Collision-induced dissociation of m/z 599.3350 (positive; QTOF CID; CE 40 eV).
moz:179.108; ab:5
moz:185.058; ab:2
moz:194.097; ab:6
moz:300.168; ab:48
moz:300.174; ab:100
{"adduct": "[2M+H]+", "formula": "C17H21N3O2", "groups": "amide, benzene ring, pyrimidine", "smiles": "CCc1cc(=O)[nH]c(-c2cccc(NC(=O)C(C)(C)C)c2)n1"}
